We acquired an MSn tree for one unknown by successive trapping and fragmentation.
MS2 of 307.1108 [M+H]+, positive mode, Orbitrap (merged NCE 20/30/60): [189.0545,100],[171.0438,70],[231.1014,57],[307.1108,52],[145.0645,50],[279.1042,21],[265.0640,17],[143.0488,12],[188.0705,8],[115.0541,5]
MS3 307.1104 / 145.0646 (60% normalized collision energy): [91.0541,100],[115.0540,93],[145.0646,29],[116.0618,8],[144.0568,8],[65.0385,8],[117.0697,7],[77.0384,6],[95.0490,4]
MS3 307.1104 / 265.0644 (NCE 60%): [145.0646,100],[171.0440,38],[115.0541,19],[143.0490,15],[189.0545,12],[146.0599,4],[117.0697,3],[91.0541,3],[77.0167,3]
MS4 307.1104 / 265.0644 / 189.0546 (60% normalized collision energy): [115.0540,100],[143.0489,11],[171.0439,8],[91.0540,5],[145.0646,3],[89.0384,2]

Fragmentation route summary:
C15H19N2O3S+, minus C5H10N2O2S gives C10H9O+
C15H19N2O3S+, minus C3H6 gives C12H13N2O3S+, minus CH4N2S gives C11H9O3+
Neutral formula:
C15H18N2O3S
Deduced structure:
CC(C)OC(=O)C1C2NC(=S)NC1(C)Oc1ccccc12
